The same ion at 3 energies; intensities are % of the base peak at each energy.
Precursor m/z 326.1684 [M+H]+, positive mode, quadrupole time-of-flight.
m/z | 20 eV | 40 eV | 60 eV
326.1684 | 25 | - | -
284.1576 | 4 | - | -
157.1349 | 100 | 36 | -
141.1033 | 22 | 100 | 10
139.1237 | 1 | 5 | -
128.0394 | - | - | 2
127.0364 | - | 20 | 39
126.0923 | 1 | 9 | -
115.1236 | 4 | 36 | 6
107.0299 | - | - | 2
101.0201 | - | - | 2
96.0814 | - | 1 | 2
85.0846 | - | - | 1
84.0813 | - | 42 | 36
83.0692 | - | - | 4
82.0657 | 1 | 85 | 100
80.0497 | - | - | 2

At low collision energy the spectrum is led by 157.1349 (C8H17N2O+); at high energy, 82.0657 (C5H8N+) takes over.
FRAGMENTS: 157.1349 C8H17N2O+; 141.1033 C7H13N2O+; 127.0364 C7H5F2+; 115.1236 C6H15N2+; 84.0813 C5H10N+; 82.0657 C5H8N+
FORMULA: C16H21F2N3O2
SMILES: CC(=O)N1CCC(CN(C)C(=O)NCc2cc(F)ccc2F)C1
